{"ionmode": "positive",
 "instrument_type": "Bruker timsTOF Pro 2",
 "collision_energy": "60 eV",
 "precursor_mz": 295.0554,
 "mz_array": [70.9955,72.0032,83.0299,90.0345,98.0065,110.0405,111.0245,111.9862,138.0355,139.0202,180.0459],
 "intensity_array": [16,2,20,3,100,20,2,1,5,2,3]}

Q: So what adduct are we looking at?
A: [M+H]+
Q: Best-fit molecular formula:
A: C13H11FN2O3S
Q: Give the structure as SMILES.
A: CC(=O)Nc1ccc(F)c(C(=O)OCc2cncs2)c1
